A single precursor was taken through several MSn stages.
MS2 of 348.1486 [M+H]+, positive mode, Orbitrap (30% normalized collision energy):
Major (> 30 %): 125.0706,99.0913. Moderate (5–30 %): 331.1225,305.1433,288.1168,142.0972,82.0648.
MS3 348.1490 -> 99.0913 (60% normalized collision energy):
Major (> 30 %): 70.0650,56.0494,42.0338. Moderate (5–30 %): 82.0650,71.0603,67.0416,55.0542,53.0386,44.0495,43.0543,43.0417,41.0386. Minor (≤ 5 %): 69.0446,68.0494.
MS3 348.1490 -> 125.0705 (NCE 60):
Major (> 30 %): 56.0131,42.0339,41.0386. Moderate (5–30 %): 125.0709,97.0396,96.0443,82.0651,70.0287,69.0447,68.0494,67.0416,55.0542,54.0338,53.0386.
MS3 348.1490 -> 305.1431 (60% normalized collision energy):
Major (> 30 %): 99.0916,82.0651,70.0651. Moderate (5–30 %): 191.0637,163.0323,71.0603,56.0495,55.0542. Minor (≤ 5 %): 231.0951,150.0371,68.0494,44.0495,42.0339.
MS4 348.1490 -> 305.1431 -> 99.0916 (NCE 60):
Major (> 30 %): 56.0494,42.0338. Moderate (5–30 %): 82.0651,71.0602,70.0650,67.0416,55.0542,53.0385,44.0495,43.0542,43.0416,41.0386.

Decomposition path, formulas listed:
C16H22N5O2S+ -(C11H11N3O2S)-> C5H11N2+
C16H22N5O2S+ -(C10H13N3OS)-> C6H9N2O+
C16H22N5O2S+ -(CHNO)-> C15H21N4OS+ -(C10H10N2OS)-> C5H11N2+
{"formula": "C16H21N5O2S", "smiles": "N#Cc1c(NC(=O)CN2CCC(NC(N)=O)C2)sc2c1CCCC2"}
